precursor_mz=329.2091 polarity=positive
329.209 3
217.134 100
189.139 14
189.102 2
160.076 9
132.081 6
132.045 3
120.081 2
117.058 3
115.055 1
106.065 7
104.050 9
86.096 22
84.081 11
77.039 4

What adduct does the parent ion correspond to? [M+H]+. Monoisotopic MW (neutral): 328.2012. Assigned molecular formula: C17H24N6O. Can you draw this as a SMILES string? CCCn1nnnc1CN(CC)C1CCN(c2ccccc2)C1=O. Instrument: Bruker timsTOF Pro 2. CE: 20/40/60 eV combined. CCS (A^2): 180.8.
